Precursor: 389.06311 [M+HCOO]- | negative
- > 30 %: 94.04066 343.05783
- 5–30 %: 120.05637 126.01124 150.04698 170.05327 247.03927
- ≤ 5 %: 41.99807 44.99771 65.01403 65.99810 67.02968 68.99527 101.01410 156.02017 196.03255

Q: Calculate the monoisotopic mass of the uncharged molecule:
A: 344.0652
Q: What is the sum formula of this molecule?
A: C14H12ClF3N4O
Q: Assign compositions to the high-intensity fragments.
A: 343.05783 C14H11ClF3N4O-, 247.03927 C11H8ClN4O-, 196.03255 C8H4F2N3O-, 170.05327 C7H6F2N3-, 150.04698 C7H5FN3-, 120.05637 C6H6N3-, 94.04066 C4H4N3-, 65.01403 C3HN2-
Q: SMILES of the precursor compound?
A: O=C(Nc1ccc(Cl)cc1)c1cnn2c1NCCC2C(F)(F)F
Q: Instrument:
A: Orbitrap ID-X
Q: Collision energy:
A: merged NCE 15/20/60
